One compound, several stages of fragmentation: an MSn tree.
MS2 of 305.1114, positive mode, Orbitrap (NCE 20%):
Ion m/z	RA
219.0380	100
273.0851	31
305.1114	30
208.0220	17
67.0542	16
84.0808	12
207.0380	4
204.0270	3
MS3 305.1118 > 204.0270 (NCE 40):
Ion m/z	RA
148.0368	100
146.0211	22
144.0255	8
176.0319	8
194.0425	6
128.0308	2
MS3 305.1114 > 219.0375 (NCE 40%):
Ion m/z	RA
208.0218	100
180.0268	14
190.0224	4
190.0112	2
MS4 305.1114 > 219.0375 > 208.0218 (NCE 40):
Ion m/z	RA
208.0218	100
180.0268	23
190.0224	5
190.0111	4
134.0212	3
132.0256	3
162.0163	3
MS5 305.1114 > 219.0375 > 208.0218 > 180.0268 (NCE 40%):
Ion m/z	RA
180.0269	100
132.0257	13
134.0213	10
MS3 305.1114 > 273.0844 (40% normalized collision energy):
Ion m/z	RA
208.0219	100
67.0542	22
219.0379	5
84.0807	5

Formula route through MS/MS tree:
C13H16F3N2O3+ -(C5H11NO)-> C8H5F3NO2+
C13H16F3N2O3+ -(C5H10O)-> C8H6F3N2O2+
C13H16F3N2O3+ -(CH4O)-> C12H12F3N2O2+
How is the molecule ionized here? [M+H]+. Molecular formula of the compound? C13H15F3N2O3. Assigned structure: COC1CCN(C(=O)c2cc(C(F)(F)F)c[nH]c2=O)CC1.
